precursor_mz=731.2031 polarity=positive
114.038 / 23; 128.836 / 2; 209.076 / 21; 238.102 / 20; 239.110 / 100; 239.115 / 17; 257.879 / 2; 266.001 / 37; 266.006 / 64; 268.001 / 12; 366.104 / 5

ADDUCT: [2M+H]+
FORMULA: C17H20ClN3O2S
FRAGMENTS: 114.038 C5H8NS+
GROUPS: amide; primary amine; benzene ring; pyrrolidine; thiazole; aryl chloride
SMILES: Cc1nc(COc2ccc(Cl)cc2)sc1C(=O)N1CCC(CN)C1
INSTRUMENT: Bruker timsTOF Pro 2
COLLISION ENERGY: 60 eV
CCS: 255.9
